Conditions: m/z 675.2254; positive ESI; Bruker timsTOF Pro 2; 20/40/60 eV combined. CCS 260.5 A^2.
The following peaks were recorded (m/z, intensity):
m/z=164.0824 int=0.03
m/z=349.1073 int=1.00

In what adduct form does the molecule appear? [2M+Na]+. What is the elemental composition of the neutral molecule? C17H15FN4O2. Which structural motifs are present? amide; benzene ring; pyrrolidine; pyrazole; aryl fluoride. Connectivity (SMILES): C(=O)(c1cc(-c2ccccc2F)on1)N1CCC(n2cccn2)C1.
